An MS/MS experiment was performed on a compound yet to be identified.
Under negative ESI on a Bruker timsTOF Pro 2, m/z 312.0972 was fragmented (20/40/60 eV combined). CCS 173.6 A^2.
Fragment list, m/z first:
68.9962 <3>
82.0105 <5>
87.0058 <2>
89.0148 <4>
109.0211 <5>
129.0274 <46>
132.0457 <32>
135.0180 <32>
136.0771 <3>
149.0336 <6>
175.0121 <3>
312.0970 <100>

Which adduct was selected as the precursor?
[M-H]-
Which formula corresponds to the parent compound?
C14H14F3N3O2
Proposed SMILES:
O=C(Cn1ccc(C(F)(F)F)n1)Nc1ccc(CCO)cc1
